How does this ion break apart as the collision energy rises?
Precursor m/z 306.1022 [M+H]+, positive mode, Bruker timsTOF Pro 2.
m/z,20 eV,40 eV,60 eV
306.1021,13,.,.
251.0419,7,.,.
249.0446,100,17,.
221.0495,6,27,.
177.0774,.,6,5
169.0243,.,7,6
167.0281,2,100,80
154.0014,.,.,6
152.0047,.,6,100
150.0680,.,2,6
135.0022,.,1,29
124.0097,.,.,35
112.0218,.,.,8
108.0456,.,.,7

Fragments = 249.0446 C10H9N4O2S+, 221.0495 C9H9N4OS+
Formula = C13H15N5O2S
Smiles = COc1ccc(-n2cnnc2SCC(=O)NC2CC2)cn1
